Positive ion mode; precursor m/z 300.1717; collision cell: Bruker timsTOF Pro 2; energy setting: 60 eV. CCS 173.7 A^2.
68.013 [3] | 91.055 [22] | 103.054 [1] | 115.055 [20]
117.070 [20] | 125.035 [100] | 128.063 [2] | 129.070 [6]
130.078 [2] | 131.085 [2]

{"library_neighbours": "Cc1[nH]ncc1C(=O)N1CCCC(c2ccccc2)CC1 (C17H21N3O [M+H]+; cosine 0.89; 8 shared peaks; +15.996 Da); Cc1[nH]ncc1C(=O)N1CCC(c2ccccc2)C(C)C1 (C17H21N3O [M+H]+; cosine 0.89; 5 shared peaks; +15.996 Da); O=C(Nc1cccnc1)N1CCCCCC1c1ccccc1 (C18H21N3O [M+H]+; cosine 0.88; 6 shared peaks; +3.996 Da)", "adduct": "[M+H]+", "neutral_mass": "299.1634", "formula": "C17H21N3O2", "smiles": "Cn1nc(C(=O)N2CC(c3ccccc3)CC2(C)C)cc1O"}
